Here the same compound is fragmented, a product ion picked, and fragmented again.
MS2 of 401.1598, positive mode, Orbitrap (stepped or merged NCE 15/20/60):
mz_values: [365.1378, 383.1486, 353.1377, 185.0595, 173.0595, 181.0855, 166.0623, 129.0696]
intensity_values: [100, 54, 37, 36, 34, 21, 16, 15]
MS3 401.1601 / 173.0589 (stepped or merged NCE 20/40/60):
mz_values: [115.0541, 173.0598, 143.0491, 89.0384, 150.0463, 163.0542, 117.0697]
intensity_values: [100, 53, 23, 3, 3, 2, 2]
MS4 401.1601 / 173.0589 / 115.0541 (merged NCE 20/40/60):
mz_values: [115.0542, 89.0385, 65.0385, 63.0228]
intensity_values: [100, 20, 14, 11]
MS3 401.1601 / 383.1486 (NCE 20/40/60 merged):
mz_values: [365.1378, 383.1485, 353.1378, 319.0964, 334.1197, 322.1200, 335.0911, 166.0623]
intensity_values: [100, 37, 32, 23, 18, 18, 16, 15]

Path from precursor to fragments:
C22H25O7+, minus C11H16O5 gives C11H9O2+, minus C2H2O2 gives C9H7+
C22H25O7+, minus H2O gives C22H23O6+
Question: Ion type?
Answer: [M+H-H2O]+
Question: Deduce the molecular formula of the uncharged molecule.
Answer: C22H26O8
Question: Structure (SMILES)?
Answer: COc1cc(C2c3cc4c(cc3C(O)C(CO)C2CO)OCO4)cc(OC)c1OC
Question: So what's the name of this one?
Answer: Picropodophyllol
